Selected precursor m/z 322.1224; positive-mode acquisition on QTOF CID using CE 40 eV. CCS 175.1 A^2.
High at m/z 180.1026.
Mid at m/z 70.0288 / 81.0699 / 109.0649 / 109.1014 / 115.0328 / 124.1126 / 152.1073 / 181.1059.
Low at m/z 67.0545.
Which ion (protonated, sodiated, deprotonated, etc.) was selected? [M+H]+. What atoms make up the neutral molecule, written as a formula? C15H19N3O3S. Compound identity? (2S)-2-(1,3-dioxo-octahydro-1H-isoindol-2-yl)-N-(5-methyl-1,3-thiazol-2-yl)propanamide. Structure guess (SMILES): C1(=O)C2CCCCC2C(=O)N1C(C)C(=O)Nc1ncc(C)s1.
